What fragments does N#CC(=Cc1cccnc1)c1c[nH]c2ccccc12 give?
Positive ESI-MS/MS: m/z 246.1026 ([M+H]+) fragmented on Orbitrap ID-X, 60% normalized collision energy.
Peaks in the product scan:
246.1008 47
245.0948 47 C16H11N3+
244.0877 240
231.0798 121
229.0765 909 C16H9N2+
228.0689 72 C16H8N2+
219.0922 838 C15H11N2+
218.0843 999 C15H10N2+
217.0765 82 C15H9N2+
206.0842 45
205.0764 211
202.0655 88 C15H8N+
201.0577 62 C15H7N+
192.0809 776
191.0731 300
179.0604 57
165.0700 168
129.0446 59 C8H5N2+
117.0572 97 C8H7N+
54.0337 56 C3H4N+
